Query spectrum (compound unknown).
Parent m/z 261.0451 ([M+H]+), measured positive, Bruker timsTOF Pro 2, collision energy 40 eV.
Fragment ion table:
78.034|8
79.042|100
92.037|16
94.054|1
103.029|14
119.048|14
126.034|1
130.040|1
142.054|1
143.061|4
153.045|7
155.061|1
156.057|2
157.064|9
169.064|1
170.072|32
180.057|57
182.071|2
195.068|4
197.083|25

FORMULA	C11H8N4O2S
GROUPS	nitrile; sulfonamide; pyridine
SMILES	N#Cc1ccnc(NS(=O)(=O)c2cccnc2)c1
